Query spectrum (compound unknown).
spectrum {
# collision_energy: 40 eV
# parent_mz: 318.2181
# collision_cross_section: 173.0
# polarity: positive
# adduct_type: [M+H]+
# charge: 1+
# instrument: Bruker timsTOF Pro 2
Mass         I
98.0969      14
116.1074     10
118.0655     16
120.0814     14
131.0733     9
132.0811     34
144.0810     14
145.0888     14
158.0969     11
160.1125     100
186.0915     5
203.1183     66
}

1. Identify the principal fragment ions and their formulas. 203.1183 C12H15N2O+, 160.1125 C11H14N+, 132.0811 C9H10N+
2. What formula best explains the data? C18H27N3O2
3. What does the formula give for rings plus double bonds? 7
4. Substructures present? alcohol, aniline nitrogen, urea, benzene ring
5. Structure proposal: c1cccc2c1C(CNC(=O)N(C)CC1(CO)CC1)CCN2C
